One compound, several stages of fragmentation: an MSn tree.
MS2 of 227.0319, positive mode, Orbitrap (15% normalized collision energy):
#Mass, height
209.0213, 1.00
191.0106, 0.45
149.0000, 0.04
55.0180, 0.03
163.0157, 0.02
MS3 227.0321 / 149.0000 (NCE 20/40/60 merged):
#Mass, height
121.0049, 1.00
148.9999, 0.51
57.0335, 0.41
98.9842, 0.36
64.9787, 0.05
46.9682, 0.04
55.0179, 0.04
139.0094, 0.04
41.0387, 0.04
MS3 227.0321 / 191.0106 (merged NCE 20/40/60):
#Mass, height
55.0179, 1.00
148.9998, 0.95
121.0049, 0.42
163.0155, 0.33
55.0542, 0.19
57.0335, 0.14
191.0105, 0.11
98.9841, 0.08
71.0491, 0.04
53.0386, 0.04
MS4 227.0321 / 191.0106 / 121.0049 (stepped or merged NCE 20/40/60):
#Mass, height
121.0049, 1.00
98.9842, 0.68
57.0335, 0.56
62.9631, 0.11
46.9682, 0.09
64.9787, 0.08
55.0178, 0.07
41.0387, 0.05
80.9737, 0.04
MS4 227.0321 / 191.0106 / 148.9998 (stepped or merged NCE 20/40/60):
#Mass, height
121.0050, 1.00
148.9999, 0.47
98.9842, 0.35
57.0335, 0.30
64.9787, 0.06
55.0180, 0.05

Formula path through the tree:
C6H12O7P+, minus C2H6O3 gives C4H6O4P+
C6H12O7P+, minus H4O2 gives C6H8O5P+, minus C3H2O2 gives C3H6O3P+
C6H12O7P+, minus H4O2 gives C6H8O5P+, minus C2H2O gives C4H6O4P+
1. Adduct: [M+H]+
2. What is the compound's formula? C6H11O7P
3. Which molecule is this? 2-(phosphonomethyl)pentanedioic acid
4. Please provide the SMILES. OC(=O)CCC(CP(=O)(O)O)C(=O)O
